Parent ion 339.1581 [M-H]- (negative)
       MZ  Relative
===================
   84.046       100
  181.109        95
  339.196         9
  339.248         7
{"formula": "C17H20N6O2", "fragments": "181.109 C8H13N4O-, 84.046 C4H6NO-", "smiles": "CCn1cnnc1C1CN(C(=O)NCc2cccc(C#N)c2)CCO1", "name": "N-[(3-cyanophenyl)methyl]-2-(4-ethyl-4H-1,2,4-triazol-3-yl)morpholine-4-carboxamide", "instrument": "Bruker timsTOF Pro 2", "collision_energy": "20 eV", "ccs": "183.4"}
